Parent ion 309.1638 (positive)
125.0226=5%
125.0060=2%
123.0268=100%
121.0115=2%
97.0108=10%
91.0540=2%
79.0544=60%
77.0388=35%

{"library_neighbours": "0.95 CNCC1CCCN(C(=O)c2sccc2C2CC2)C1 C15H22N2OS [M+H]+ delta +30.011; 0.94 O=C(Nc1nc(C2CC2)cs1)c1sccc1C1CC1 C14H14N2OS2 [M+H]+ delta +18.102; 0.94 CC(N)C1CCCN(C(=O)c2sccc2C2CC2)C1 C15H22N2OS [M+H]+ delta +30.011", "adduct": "[M+H]+", "neutral_mass": "308.1558", "formula": "C16H24N2O2S", "groups": "amide; alcohol; tertiary amine; piperazine; thiophene", "smiles": "CCC(O)CN1CCN(C(=O)c2sccc2C2CC2)CC1", "instrument": "Bruker timsTOF Pro 2", "collision_energy": "60 eV", "ccs": "177.9"}
